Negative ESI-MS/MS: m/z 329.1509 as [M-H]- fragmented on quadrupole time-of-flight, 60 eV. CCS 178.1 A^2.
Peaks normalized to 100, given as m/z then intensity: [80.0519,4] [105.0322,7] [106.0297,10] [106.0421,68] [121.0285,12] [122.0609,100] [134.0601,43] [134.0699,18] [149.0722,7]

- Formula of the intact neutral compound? C18H22N2O4
- Functional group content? amide; methoxy; benzene ring; pyridine
- Structure, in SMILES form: COc1cccc(COCC(=O)NCc2c(C)cc(C)[nH]c2=O)c1
